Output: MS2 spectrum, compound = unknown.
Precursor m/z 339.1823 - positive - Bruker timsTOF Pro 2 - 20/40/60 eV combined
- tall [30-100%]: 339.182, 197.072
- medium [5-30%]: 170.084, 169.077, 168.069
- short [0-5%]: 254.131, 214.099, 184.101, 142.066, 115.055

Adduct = [M+H]+
Formula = C19H22N4O2
Smiles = O=C(NCCCN1CCCC1=O)c1ccc(Nc2ccncc2)cc1
